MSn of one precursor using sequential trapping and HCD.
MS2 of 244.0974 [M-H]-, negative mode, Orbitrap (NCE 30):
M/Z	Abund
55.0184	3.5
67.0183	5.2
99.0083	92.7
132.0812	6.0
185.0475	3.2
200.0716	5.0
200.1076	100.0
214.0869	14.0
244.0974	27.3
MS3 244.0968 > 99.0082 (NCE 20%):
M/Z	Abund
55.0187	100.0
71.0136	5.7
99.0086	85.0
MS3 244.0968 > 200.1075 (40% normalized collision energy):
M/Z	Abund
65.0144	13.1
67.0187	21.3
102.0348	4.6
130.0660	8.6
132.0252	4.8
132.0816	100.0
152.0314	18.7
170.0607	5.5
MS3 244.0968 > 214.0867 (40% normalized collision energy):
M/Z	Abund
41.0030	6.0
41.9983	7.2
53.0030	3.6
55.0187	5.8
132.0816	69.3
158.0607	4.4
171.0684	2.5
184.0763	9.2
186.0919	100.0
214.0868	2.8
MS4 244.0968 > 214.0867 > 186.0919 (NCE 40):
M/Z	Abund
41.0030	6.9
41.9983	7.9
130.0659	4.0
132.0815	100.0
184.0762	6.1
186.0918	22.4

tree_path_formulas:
C14H14NO3- -(C10H11N)-> C4H3O3-
C14H14NO3- -(CO2)-> C13H14NO-
C14H14NO3- -(CH2O)-> C13H12NO2- -(CO)-> C12H12NO-
Predicted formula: C14H15NO3. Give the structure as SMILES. c1cc2c(cc1N1CC(C(=O)O)CC1=O)CCC2.
